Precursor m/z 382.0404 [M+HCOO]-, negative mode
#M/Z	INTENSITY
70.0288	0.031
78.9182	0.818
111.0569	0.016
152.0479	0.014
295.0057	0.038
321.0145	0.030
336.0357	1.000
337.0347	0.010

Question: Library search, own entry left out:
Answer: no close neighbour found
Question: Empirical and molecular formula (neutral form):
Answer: C14H16BrN3O2
Question: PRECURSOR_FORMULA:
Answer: C15H17BrN3O4-
Question: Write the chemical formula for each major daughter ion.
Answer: 336.0357 C14H15BrN3O2-; 78.9182 Br-; 70.0288 C3H4NO-
Question: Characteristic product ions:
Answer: 78.9182 = bromide
Question: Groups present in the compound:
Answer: urea, benzene ring, aryl bromide
Question: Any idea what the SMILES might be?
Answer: o1nc(C)c(NC(=O)NC(C)c2ccccc2Br)c1C
Question: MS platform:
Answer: Bruker timsTOF Pro 2
Question: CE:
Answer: 20/40/60 eV combined
Question: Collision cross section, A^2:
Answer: 181.1
